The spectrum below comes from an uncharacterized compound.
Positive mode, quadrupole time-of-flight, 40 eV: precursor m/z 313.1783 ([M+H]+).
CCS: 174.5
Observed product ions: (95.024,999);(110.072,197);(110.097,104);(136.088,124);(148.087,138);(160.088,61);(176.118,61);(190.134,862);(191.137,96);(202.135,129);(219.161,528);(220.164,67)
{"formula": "C16H20N6O", "smiles": "O=C(c1cc[nH]n1)N1CC(c2nc(C3CC3)n[nH]2)C(C2CC2)C1"}
